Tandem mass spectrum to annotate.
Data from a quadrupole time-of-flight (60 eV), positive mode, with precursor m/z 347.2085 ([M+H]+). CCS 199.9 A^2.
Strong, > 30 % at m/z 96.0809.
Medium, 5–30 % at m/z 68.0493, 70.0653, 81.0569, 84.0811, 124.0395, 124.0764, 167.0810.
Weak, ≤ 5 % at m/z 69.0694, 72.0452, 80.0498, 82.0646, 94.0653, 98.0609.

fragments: 167.0810 C8H11N2O2+, 96.0809 C6H10N+, 84.0811 C5H10N+, 81.0569 C5H7N+, 70.0653 C4H8N+
diagnostic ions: 84.0811 = tetrahydropyridinium (piperidine type)
formula: C18H26N4O3
groups: amide, tertiary amine, pyridine, piperidine
smiles: C=CCNC(=O)CN1CCC(Oc2ccc(C(=O)N(C)C)cn2)CC1
